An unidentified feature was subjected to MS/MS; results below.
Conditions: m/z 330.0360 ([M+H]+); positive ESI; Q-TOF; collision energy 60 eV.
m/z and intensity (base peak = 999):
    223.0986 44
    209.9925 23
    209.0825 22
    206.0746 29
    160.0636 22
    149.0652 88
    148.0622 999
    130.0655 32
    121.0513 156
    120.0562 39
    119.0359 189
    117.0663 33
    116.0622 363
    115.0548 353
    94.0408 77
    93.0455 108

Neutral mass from [M+H]+: 330.0360 - 1.0073 = 329.0287 Da.
The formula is C14H12BrN5 (+3.4 ppm, RDBE 11).
Reading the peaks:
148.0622 C6H6N5+, loss of C8H7Br
130.0655 C9H8N+, loss of C5H5BrN4
121.0513 C5H5N4+, loss of C9H8BrN
119.0359 C5H3N4+, loss of C9H10BrN
116.0622 C9H8+, loss of C5H5BrN5
115.0548 C9H7+, loss of C5H6BrN5
Cleavage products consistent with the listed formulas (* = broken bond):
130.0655 *c1cccc2c1CN(*)CC2
121.0513 *c1ncnc2[nH]ncc12
119.0359 *c1ncnc2[nH]ncc12
Formula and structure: C14H12BrN5; Brc1cccc2c1CN(c1ncnc3[nH]ncc13)CC2
